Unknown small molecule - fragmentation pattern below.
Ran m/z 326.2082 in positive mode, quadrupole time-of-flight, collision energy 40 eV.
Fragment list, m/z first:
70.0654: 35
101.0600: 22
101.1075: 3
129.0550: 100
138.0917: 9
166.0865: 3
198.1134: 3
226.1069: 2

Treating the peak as [M+H]+ leaves a neutral of 326.2082 - 1.0073 = 325.2009 Da.
Within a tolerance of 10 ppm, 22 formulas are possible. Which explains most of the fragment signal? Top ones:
C9H27N9O2S +0.3 ppm, 94%
C16H27N3O4 +2.4 ppm, 100%
C10H28N7O3P +5.5 ppm, 92%
C9H24FN9O3 +7.1 ppm, 92%
Since C16H27N3O4 explains more fragment intensity than any rival, it was chosen (+2.4 ppm, RDBE 5).
Fragment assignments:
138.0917 C8H12NO+, loss of C8H16N2O3
129.0550 C6H9O3+, loss of C10H19N3O
101.0600 C5H9O2+, loss of C11H19N3O2
70.0654 C4H8N+, loss of C12H20N2O4; pyrrolinium (proline/pyrrolidine immonium)
Answer: methyl 3-methyl-4-[2-(4-methylpiperazine-1-carbonyl)pyrrolidin-1-yl]-4-oxobutanoate; C16H27N3O4; COC(=O)CC(C)C(=O)N1CCCC1C(=O)N1CCN(C)CC1
